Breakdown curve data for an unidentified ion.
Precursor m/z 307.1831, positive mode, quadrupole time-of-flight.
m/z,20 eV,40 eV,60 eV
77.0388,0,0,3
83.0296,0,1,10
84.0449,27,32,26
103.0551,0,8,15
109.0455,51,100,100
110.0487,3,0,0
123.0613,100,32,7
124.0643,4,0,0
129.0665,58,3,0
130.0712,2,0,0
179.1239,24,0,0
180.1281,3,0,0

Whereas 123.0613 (C8H8F+) is the most intense fragment under gentle conditions, 109.0455 (C7H6F+) prevails under harsh ones.
Give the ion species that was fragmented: [M+H]+. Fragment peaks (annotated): 179.1239 C12H16F+; 129.0665 C5H9N2O2+; 123.0613 C8H8F+; 109.0455 C7H6F+; 84.0449 C4H6NO+. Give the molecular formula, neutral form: C17H23FN2O2. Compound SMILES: CC(C)(C)CC(NC(=O)C1CCC(=O)N1)c1ccc(F)cc1.
